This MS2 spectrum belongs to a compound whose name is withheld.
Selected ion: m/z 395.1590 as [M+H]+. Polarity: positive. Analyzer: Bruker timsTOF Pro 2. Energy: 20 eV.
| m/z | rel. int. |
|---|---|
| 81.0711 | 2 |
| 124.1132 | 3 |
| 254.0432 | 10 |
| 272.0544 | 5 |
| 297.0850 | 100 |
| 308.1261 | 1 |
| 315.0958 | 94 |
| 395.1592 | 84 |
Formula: C20H21F3N2O3
Smiles: Cc1oc(-c2cccc(C(F)(F)F)c2)nc1C(=O)N1CCOC2(CCCC2)C1
